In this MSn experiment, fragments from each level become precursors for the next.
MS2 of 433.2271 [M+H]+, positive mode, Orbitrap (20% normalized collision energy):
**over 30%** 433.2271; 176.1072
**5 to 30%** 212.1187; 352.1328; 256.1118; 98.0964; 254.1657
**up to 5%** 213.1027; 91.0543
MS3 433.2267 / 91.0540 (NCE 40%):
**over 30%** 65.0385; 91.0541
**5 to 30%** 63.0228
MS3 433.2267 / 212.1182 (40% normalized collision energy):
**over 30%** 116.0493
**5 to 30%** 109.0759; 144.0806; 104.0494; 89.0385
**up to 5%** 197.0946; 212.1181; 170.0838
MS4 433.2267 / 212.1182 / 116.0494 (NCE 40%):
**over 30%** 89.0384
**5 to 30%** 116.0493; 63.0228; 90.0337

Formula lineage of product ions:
C22H33N4O3S+, minus C15H26N4O3S gives C7H7+
C22H33N4O3S+, minus C9H19NO3S gives C13H14N3+, minus C5H8N2 gives C8H6N+
Deduce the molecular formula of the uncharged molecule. C22H32N4O3S. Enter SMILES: C(=O)(NC(C)C)c1ccc(Cn2nc(C)c(S(=O)(=O)N3CCC(C)CC3)c2C)cc1. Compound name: 4-({3,5-DIMETHYL-4-[(4-METHYLPIPERIDIN-1-YL)SULFONYL]-1H-PYRAZOL-1-YL}METHYL)-N-(PROPAN-2-YL)BENZAMIDE.
